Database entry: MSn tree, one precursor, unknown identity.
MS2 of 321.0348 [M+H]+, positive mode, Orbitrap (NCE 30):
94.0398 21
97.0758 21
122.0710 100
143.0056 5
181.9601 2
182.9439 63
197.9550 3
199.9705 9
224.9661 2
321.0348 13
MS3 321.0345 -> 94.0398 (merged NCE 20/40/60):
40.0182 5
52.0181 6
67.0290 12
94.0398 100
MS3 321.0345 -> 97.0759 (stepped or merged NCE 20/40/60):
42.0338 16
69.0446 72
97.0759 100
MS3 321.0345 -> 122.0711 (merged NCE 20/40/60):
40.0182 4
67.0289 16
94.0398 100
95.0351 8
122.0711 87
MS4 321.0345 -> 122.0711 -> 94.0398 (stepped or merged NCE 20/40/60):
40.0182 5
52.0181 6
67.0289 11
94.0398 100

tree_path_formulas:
C13H14BrN4O+ -(C9H10BrNO)-> C4H4N3+
C13H14BrN4O+ -(C8H5BrN2O)-> C5H9N2+
C13H14BrN4O+ -(C7H6BrNO)-> C6H8N3+ -(C2H4)-> C4H4N3+
- Which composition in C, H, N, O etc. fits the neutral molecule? C13H13BrN4O
- Resolved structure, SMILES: CCn1cc(C=NNC(=O)c2ccc(Br)cc2)cn1
- Name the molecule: 4-bromo-N'-[(1-ethyl-1H-pyrazol-4-yl)methylene]benzohydrazide
